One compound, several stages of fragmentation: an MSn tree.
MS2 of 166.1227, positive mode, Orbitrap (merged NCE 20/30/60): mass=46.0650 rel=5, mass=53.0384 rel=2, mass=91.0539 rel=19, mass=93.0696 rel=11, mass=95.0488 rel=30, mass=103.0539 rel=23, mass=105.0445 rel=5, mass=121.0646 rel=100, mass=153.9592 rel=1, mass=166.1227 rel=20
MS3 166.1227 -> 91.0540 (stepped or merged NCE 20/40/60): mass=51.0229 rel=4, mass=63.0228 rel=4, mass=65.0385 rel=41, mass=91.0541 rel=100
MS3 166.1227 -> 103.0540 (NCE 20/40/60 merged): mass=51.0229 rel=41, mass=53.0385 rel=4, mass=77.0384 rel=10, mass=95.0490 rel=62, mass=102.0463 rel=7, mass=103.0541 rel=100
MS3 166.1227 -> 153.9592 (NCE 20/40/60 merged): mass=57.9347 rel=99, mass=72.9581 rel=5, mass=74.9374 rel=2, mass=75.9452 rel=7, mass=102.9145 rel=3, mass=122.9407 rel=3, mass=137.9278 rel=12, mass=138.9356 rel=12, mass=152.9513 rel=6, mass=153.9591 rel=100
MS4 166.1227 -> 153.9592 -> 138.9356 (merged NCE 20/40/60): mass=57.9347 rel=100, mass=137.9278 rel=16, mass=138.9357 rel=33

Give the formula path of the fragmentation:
C10H16NO+ -(C3H9NO)-> C7H7+
C10H16NO+ -(C2H9NO)-> C8H7+
Question: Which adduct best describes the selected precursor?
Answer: [M+H]+
Question: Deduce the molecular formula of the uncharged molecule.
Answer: C10H15NO
Question: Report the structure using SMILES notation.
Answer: CN(C)CCc1ccc(O)cc1
Question: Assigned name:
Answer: Hordenine
